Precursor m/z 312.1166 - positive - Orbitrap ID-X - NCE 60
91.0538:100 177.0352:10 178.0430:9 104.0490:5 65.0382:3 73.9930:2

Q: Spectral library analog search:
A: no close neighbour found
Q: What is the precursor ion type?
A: [M+H]+
Q: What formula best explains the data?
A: C17H17N3OS
Q: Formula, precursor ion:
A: C17H18N3OS+
Q: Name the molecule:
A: 2-[3-(benzylsulfanyl)-5-phenyl-4H-1,2,4-triazol-4-yl]ethanol
Q: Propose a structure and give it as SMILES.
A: OCCn1c(SCc2ccccc2)nnc1-c1ccccc1
